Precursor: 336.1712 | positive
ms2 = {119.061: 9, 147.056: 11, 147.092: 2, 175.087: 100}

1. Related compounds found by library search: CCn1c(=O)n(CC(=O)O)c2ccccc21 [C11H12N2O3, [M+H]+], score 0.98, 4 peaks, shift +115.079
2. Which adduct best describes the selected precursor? [M+H]+
3. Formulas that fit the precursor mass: C20H21N3O2 (+1.6 ppm), C12H25N5O4S (+3.6 ppm), C10H22FN9OS (-3.8 ppm), C15H21F4N3O (+5.5 ppm); 36 CHNOPSFCl formulas within 10 ppm
4. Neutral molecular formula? C20H21N3O2
5. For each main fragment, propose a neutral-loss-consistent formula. 175.087 C10H11N2O+, 147.056 C8H7N2O+, 119.061 C7H7N2+
6. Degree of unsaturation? 12
7. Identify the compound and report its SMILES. CCn1c(=O)n(CC(=O)Nc2ccc3c(c2)CCC3)c2ccccc21
8. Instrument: Bruker timsTOF Pro 2
9. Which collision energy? 40 eV
10. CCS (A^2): 187.8
